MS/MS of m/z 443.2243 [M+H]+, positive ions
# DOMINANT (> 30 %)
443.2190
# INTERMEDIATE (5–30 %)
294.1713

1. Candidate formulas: C27H27FN4O (+0.3 ppm), C21H34F4O3S (+1.2 ppm), C20H39ClO6S (+3.2 ppm), C17H28F2N10S (-3.8 ppm); 68 CHNOPSFCl formulas within 5 ppm
2. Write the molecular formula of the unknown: C27H27FN4O
3. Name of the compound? 3-{1-[(2-FLUOROPHENYL)METHYL]-1H-INDOL-3-YL}-1-[4-(PYRIDIN-2-YL)PIPERAZIN-1-YL]PROPAN-1-ONE
4. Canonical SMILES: O=C(CCc1cn(Cc2ccccc2F)c2ccccc12)N1CCN(c2ccccn2)CC1
5. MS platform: Orbitrap ID-X
6. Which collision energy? NCE 20%
